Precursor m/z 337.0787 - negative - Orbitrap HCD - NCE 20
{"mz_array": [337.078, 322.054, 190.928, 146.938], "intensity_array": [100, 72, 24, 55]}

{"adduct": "[M]-", "formula": "C14H10F3N5O2", "rdbe": "11", "smiles": "Cn1nc(-c2ccc(C(F)(F)F)cc2)nc2c(=O)n(C)c(=O)nc1-2", "name": "Walrycin B"}
